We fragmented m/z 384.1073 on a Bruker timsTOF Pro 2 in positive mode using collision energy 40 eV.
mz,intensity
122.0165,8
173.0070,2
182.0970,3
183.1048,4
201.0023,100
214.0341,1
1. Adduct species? [M+H]+
2. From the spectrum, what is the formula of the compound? C21H18FNO3S
3. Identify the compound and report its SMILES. CN(C(=O)c1cc(S(C)(=O)=O)ccc1F)c1ccccc1-c1ccccc1
4. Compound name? N-{[1,1'-biphenyl]-2-yl}-2-fluoro-5-methanesulfonyl-N-methylbenzamide
